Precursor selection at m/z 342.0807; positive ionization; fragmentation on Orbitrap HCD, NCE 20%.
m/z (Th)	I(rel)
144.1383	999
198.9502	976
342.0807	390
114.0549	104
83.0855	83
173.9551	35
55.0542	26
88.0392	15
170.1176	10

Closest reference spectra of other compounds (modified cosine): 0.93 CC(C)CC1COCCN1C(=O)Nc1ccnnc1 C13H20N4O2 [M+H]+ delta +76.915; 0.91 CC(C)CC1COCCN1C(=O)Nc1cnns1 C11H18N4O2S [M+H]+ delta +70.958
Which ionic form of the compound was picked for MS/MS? [M+H]+
Molecular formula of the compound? C14H20BrN3O2
Interpreted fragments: 198.9502 C6H4BrN2O+; 144.1383 C8H18NO+; 114.0549 C5H8NO2+
double_bond_equivalents: 6
Which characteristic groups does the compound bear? urea, pyridine, morpholine, aryl bromide
Please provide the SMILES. CC(C)CC1COCCN1C(=O)Nc1ccncc1Br
